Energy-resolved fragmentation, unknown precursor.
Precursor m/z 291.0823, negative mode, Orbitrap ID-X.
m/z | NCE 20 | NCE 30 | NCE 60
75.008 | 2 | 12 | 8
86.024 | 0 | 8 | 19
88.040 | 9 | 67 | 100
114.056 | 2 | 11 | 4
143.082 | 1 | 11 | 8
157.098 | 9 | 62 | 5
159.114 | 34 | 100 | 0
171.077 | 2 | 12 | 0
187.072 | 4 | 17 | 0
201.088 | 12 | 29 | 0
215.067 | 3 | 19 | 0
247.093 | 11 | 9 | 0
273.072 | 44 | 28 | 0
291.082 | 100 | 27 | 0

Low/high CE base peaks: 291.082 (C10H15N2O8-) / 88.040 (C3H6NO2-).
Adduct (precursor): [M-H]-. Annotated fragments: 273.072 C10H13N2O7-; 247.093 C9H15N2O6-; 215.067 C8H11N2O5-; 201.088 C8H13N2O4-; 187.072 C7H11N2O4-; 171.077 C7H11N2O3-; 159.114 C7H15N2O2-; 157.098 C7H13N2O2-. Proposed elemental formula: C10H16N2O8. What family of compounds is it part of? Tetracarboxylic acids and derivatives. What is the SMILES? O=C(O)CN(CCN(CC(=O)O)CC(=O)O)CC(=O)O. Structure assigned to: EDTA.
